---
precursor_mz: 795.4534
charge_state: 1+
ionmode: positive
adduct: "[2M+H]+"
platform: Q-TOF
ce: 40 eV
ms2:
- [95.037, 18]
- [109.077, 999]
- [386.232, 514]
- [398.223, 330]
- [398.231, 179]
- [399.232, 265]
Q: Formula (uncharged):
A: C20H27N7O2
Q: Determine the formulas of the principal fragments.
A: 398.231 C20H28N7O2+; 109.077 C6H9N2+
Q: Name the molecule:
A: 1-[(1-ethyl-1H-pyrazol-4-yl)methyl]-4-{4-methoxy-1-methyl-1H-pyrazolo[3,4-b]pyridine-5-carbonyl}-1,4-diazepane
Q: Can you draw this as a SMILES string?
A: CCn1cc(CN2CCCN(C(=O)c3cnc4c(cnn4C)c3OC)CC2)cn1
